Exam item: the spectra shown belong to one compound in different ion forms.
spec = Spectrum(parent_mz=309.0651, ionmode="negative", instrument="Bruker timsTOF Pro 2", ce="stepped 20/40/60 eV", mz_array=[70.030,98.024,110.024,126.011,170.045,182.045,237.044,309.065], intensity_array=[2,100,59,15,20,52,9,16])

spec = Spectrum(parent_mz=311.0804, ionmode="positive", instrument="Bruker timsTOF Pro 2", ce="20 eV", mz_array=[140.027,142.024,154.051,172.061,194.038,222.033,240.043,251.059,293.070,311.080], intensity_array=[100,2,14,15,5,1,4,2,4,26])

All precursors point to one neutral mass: 310.0724 from 309.0651 as [M-H]-, 310.0731 from 311.0804 as [M+H]+.
1. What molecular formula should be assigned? C14H15ClN2O4
2. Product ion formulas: from the [M-H]- precursor, 182.045 C8H8NO4-, 170.045 C7H8NO4-, 126.011 C6H5ClN-, 110.024 C5H4NO2-, 98.024 C4H4NO2-
3. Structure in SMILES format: O=C(O)CCNC(=O)C1CC(=O)N(c2ccc(Cl)cc2)C1
